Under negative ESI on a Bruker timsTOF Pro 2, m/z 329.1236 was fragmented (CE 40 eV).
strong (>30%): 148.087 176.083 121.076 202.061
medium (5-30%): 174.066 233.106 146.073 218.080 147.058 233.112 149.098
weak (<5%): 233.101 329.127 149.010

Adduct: [M-H]-
Formula: C14H17F3N4O2
Fragments: 176.083 C9H10N3O-; 174.066 C9H8N3O-; 148.087 C8H10N3-
Rdbe: 7
Smiles: Cc1nc2cc(=O)[nH]n2c(C)c1CC(=O)N(C)CCC(F)(F)F
